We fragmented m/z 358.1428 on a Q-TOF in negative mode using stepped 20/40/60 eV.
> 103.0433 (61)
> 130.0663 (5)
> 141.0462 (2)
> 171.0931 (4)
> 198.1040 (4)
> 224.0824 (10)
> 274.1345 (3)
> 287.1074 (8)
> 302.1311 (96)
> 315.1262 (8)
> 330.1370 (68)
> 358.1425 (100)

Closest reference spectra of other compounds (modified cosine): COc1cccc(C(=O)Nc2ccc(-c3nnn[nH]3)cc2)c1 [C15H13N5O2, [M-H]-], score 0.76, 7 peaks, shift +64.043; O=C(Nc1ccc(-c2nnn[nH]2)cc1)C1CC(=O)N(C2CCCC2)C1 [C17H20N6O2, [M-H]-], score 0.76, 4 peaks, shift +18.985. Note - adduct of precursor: [M-H]-. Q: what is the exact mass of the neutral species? 359.1495. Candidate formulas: C19H17N7O (+1.7 ppm), C18H27ClFNOS (+4.1 ppm), C17H27FNO2PS (+4.6 ppm), C13H30NO6PS (-8.5 ppm), C12H24ClF2N5O3 (-9.7 ppm); 67 CHNOPSFCl formulas within 10 ppm. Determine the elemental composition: C19H17N7O. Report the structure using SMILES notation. c1(-c2nnn[nH]2)cccc(NC(=O)c2c(C)nn(-c3ccccc3)c2C)c1.
